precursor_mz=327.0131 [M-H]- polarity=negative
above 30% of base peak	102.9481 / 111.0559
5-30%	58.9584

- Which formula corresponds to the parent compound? C14H14Cl2N2OS
- What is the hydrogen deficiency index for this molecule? 8
- Write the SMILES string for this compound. CC(C)C(=O)Nc1ncc(Cc2cccc(Cl)c2Cl)s1
- MS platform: Orbitrap ID-X
- Energy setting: 60% (normalized)
